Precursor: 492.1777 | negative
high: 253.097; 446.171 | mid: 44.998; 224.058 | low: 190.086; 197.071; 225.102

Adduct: [M+HCOO]-
Candidate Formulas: C25H25N3O5 (+0.2 ppm), C18H30F5N3S2 (-1.4 ppm), C16H34ClN3O7S (-2.5 ppm), C21H32F2NO3PS (-3.0 ppm), C20H26ClF4N5 (-4.0 ppm); 88 CHNOPSFCl formulas within 5 ppm
Formula: C25H25N3O5
Precursor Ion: C26H26N3O7-
Neutral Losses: CH2O2 (formic acid from the adduct) to 446.171
Smiles: CCN1C(=O)c2cc(NC(=O)NCc3ccc(OC)c(OC)c3)ccc2Oc2ccccc21
Instrument: Orbitrap ID-X
Collision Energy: stepped or merged NCE 15/20/60
